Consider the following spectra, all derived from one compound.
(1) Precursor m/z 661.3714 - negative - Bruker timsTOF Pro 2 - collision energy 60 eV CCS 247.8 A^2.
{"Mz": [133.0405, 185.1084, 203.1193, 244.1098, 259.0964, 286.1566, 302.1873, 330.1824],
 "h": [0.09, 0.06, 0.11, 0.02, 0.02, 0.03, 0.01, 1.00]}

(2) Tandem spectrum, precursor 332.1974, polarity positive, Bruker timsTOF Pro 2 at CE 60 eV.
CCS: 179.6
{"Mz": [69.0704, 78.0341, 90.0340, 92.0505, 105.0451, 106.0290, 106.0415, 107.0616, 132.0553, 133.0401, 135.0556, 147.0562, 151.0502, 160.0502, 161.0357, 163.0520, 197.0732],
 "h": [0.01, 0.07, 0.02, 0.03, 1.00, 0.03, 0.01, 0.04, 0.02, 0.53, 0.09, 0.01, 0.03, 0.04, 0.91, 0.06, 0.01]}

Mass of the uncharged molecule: 331.1893 from 661.3714 as [2M-H]-, 331.1901 from 332.1974 as [M+H]+.
Question: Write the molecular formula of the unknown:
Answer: C18H25N3O3
Question: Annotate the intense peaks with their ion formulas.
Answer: from the [M+H]+ precursor, 161.0357 C8H5N2O2+, 135.0556 C7H7N2O+, 133.0401 C7H5N2O+, 105.0451 C6H5N2+, 78.0341 C5H4N+
Question: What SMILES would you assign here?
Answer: O=c1[nH]c2cccc(C(=O)NCC3CC(O)C3)c2n1CC(C)(C)C
